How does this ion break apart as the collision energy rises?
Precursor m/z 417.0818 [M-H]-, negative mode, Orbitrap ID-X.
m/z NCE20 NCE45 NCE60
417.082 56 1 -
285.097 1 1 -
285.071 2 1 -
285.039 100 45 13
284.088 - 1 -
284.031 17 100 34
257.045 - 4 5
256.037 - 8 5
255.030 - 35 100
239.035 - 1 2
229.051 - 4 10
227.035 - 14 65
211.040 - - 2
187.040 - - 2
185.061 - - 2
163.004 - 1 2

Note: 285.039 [C15H9O6-] is the top peak at low CE, replaced by 255.030 [C14H7O5-] once the energy is high.
{"fragments": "285.039 C15H9O6-, 284.031 C15H8O6-, 255.030 C14H7O5-", "formula": "C20H18O10", "smiles": "O=c1c(OC2OC(CO)C(O)C2O)c(-c2ccc(O)cc2)oc2cc(O)cc(O)c12", "name": "Juglanin", "reported_from": "Rosa gallica, Polygonum aviculare, among others"}
